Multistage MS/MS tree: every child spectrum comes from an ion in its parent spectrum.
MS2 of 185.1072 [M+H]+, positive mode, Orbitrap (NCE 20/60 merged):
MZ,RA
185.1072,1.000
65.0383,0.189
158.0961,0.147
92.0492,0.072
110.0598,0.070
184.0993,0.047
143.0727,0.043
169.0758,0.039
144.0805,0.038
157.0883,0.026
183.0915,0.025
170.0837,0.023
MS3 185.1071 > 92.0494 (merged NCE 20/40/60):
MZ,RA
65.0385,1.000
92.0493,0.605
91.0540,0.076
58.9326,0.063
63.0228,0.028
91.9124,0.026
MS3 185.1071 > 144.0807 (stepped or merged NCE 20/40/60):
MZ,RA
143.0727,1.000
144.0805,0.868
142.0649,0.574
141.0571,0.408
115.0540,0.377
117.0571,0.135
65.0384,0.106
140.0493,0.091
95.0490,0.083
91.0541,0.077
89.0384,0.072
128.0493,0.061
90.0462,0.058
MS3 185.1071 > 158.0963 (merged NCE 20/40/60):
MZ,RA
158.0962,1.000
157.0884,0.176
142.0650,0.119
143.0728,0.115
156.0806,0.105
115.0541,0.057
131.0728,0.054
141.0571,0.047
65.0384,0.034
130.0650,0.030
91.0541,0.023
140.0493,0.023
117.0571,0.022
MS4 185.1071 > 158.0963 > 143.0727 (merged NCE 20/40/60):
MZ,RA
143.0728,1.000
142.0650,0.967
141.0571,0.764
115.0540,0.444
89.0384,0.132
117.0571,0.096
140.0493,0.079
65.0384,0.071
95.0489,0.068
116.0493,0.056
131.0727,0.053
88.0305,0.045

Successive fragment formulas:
C12H13N2+ -(C6H7N)-> C6H6N+
C12H13N2+ -(C2H3N)-> C10H10N+
C12H13N2+ -(CHN)-> C11H12N+ -(CH3)-> C10H9N+
Q: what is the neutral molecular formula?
C12H12N2
What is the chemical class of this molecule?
Bipyridines and oligopyridines
State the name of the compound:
5,5'-Dimethyl-2,2'-bipyridine
Please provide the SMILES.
Cc1ccc(-c2ccc(C)cn2)nc1
